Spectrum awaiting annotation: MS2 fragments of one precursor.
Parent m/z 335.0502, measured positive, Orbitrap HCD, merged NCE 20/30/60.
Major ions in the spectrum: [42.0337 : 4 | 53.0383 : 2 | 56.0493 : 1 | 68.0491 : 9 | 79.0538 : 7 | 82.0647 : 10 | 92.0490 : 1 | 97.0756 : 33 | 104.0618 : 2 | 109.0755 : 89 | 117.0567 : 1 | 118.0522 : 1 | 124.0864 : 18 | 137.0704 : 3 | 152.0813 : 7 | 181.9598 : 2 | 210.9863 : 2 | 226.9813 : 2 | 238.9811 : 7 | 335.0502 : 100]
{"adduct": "[M+H]+", "formula": "C14H15BrN4O", "smiles": "Cc1cc(C)n(CC(=O)NN=Cc2cccc(Br)c2)n1"}
